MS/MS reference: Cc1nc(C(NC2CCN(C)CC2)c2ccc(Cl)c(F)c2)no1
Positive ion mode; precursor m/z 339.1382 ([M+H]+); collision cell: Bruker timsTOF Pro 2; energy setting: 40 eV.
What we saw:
[70.0653, 174] = C4H8N+;[96.0811, 49] = C6H10N+;[97.0888, 27] = C6H11N+;[98.0969, 999] = C6H12N+;[143.0063, 25] = C7H5ClF+;[144.0453, 41];[183.0119, 93] = C8H5ClFN2+;[183.9966, 99];[184.0317, 27] = C9H8ClFN+;[225.0228, 124] = C10H7ClFN2O+;[255.1062, 175] = C13H17ClFN2+
CCS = 180.2
